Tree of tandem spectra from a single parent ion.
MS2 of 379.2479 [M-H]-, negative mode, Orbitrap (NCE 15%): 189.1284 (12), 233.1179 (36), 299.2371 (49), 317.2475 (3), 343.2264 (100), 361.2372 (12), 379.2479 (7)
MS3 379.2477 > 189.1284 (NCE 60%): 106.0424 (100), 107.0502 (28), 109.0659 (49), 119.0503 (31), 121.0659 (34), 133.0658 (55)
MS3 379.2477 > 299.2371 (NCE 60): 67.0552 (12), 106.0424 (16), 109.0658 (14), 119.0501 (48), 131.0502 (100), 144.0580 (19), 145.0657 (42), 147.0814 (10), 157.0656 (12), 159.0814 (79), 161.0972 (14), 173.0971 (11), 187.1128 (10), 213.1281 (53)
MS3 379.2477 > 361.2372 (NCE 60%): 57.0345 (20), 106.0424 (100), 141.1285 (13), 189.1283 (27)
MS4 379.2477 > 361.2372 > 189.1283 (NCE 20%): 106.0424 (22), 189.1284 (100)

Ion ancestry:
C22H35O5- -(C9H18O4)-> C13H17O-
C22H35O5- -(CH4O4)-> C21H31O-
C22H35O5- -(H2O)-> C22H33O4- -(C9H16O3)-> C13H17O-
Molecular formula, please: C22H36O5. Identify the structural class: Fatty Acyls / Fatty acids and conjugates. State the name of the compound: Limaprost. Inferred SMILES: CCCCC(C)CC(O)C=CC1C(O)CC(=O)C1CCCCC=CC(=O)O.
